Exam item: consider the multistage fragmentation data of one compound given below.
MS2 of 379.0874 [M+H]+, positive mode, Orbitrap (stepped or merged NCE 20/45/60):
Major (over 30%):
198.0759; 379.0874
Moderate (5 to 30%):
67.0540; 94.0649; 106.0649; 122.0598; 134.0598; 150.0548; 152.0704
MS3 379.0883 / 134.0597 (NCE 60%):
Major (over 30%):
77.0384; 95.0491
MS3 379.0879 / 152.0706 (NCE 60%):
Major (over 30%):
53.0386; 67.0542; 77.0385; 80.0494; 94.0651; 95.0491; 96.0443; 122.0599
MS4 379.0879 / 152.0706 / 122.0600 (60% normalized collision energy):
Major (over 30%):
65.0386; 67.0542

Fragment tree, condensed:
C18H20ClN2O3S+, minus C10H12ClNO2S gives C8H8NO+
C18H20ClN2O3S+, minus C10H10ClNOS gives C8H10NO2+, minus CH2O gives C7H8NO+
{"formula": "C18H19ClN2O3S", "smiles": "C1CSc2ccc(Cl)cc2N(C(=O)c2coc(C3CCOCC3)n2)C1"}
